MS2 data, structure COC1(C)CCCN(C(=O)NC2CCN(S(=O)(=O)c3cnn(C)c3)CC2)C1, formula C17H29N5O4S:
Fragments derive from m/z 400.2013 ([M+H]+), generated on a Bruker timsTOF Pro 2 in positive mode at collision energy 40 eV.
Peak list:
strong, >30% at m/z 98.097 [C6H12N+].
medium, 5-30% at m/z 81.070 [C6H9+], 96.045 [C5H6NO+], 96.081 [C6H10N+], 124.076 [C7H10NO+], 145.007 [C4H5N2O2S+], 156.102 [C8H14NO2+], 174.033 [C5H8N3O2S+], 228.081.
weak, <5% at m/z 70.065 [C4H8N+], 84.081 [C5H10N+], 112.112 [C7H14N+], 130.123 [C7H16NO+].
CCS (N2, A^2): 193.1
